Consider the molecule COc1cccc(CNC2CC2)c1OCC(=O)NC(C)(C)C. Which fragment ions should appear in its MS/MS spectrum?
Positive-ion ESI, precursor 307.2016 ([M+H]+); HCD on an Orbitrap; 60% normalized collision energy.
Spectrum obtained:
# MAJOR [> 30 %]
137.059 [C8H9O2+]
# MODERATE [5–30 %]
109.064 [C7H9O+],134.059 [C8H8NO+],149.059 [C9H9O2+],162.055 [C9H8NO2+],165.054 [C9H9O3+],194.081 [C10H12NO3+]
